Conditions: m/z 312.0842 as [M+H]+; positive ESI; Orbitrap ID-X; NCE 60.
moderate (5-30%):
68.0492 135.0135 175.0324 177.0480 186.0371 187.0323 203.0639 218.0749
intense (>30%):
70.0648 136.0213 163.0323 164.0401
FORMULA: C13H17N3O2S2
GROUPS: aniline nitrogen; sulfonamide; benzene ring; pyrrolidine; thiazole
SMILES: CN(C1CCN(c2nc3ccccc3s2)C1)S(C)(=O)=O
